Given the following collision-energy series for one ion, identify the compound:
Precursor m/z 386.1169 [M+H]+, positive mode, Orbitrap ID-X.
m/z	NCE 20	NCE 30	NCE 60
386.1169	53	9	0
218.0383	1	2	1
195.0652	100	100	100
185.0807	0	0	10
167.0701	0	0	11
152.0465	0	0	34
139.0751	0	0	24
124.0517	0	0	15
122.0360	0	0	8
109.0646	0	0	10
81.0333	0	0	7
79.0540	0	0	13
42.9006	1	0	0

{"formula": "C19H19N3O4S", "smiles": "COc1cc(C(=O)Nc2nnc(Cc3ccccc3)s2)cc(OC)c1OC"}
